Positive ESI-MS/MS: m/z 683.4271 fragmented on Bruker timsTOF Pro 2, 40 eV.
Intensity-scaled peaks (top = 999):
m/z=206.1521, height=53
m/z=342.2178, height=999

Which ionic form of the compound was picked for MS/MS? [2M+H]+
Calculate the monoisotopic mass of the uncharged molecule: 341.2103
Deduce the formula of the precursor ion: C40H55N6O4+
Chemical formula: C20H27N3O2
Ring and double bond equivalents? 9
Which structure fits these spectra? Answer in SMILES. COc1ccccc1CC1CCN(C(=O)Cc2cnn(C)c2C)CC1
